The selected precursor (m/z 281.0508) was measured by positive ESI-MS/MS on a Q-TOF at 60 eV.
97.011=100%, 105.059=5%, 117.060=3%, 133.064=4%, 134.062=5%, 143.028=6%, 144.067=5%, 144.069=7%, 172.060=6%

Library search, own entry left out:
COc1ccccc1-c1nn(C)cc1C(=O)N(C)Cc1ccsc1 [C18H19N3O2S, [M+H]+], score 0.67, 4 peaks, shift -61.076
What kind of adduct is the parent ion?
[M+H]+
What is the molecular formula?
C13H13ClN2OS
Which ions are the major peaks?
144.067 C9H8N2+, 105.059 C7H7N+, 97.011 C5H5S+
For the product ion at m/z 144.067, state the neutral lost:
C4H6ClOS
Substructures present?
amide; secondary amine; benzene ring; thiophene; aryl chloride
Proposed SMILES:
c1(Cl)cccc(NC(=O)CNCc2cccs2)c1
